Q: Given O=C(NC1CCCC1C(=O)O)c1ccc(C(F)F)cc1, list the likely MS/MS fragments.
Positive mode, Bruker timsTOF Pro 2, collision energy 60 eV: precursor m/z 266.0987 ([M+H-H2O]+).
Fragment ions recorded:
65.039	11	C5H5+
67.054	16	C5H7+
77.039	6	C6H5+
95.050	41
101.021	15
107.031	6
127.036	100	C7H5F2+
155.030	5	C8H5F2O+
Ion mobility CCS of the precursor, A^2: 158.6
